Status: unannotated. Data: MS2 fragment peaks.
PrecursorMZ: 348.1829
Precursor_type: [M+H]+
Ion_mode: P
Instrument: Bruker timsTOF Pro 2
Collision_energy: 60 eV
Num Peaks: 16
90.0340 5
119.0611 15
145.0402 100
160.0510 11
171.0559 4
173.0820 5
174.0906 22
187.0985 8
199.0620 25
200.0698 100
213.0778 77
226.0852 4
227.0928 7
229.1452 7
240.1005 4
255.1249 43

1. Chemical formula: C20H21N5O
2. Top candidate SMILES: O=C(Nc1ccccc1)Nc1ccc(-c2nnc3n2CCCCC3)cc1
